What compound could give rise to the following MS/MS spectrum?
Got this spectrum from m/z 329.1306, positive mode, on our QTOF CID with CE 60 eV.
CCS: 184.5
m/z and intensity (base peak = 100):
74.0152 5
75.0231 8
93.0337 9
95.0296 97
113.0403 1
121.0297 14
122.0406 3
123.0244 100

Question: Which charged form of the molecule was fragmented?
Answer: [M+H]+
Question: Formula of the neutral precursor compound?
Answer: C18H17FN2O3
Question: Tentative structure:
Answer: O=C(Nc1ccc(C(=O)N2CCOCC2)cc1)c1cccc(F)c1
